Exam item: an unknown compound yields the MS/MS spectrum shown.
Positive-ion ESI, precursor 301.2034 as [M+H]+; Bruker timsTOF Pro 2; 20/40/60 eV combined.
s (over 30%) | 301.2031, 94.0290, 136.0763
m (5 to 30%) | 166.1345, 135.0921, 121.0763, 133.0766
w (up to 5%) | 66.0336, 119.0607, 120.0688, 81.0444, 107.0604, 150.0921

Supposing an [M+H]+ ion, M works out to 301.2034 - 1.0073 = 300.1961 Da.
Of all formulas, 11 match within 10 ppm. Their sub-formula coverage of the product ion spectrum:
C14H25FN4O2 -0.1 ppm, 90%
C15H29N2O2P -1.8 ppm, 82%
C17H24N4O +3.7 ppm, 97%
C14H28N4OS -7.5 ppm, 90%
Preferred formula C17H24N4O -- +3.7 ppm, RDBE 8, strongest fragment support.
Top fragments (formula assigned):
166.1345 C9H16N3+, loss of C8H9NO
136.0763 C8H10NO+, loss of C9H15N3
135.0921 C8H11N2+, loss of C9H14N2O
121.0763 C7H9N2+, loss of C10H16N2O
94.0290 C5H4NO+, loss of C12H21N3
Note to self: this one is CC(C)n1cccc1C(=O)N(C)CC1CCc2nccn2C1, C17H24N4O.
